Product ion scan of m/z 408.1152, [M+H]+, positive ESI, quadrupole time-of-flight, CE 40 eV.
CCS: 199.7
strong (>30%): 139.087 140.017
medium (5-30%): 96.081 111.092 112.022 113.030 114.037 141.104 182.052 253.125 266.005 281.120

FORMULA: C19H22ClN3O3S
PRECURSOR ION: C19H23ClN3O3S+
FRAGMENTS: 140.017 C6H6NOS+, 139.087 C7H11N2O+, 111.092 C6H11N2+
SMILES: Cc1nc(COc2ccc(Cl)cc2)sc1C(=O)N1CCNC(=O)C1C(C)C
